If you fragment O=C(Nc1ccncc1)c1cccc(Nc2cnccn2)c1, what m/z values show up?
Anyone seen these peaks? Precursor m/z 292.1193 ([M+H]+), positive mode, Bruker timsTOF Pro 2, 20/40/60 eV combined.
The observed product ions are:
77.040:3[C6H5+] 89.039:5[C7H5+] 92.050:7[C6H6N+] 96.045:35 102.035:9[C7H4N+] 116.050:14 142.053:4 143.061:27 169.064:12 170.072:100[C10H8N3+] 198.067:55[C11H8N3O+] 292.120:71[C16H14N5O+]
